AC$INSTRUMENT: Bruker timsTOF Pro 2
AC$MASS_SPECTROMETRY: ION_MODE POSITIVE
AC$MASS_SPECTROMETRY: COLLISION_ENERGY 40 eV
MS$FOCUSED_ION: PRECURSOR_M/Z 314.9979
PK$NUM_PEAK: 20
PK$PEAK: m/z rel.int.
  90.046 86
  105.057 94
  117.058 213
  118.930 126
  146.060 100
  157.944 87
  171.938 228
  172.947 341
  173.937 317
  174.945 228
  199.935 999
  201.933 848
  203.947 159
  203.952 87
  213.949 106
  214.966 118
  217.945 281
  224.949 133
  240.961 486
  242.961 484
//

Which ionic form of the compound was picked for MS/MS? [M+H]+
Chemical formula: C11H11BrN2O4
What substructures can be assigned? carboxylic acid; amide; pyridine; aryl bromide
Best-matching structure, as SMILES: C(=O)(c1c[nH]c(=O)c(Br)c1)N(CC(=O)O)C1CC1
